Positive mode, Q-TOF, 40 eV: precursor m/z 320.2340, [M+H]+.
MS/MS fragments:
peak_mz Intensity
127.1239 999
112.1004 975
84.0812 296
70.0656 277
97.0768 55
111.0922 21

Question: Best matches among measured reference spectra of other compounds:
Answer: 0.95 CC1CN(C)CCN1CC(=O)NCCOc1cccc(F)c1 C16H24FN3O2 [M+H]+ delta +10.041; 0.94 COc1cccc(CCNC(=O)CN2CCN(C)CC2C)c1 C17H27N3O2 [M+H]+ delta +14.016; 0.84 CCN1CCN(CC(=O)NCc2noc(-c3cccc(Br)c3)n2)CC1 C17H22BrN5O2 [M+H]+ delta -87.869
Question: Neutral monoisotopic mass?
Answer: 319.2260
Question: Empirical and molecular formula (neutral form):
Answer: C18H29N3O2
Question: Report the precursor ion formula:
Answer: C18H30N3O2+
Question: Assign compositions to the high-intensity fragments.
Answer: 127.1239 C7H15N2+, 112.1004 C6H12N2+, 97.0768 C5H9N2+, 84.0812 C5H10N+, 70.0656 C4H8N+
Question: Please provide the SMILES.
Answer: O=C(CN1CCN(C)CC1C)NCCOc1c(C)cccc1C
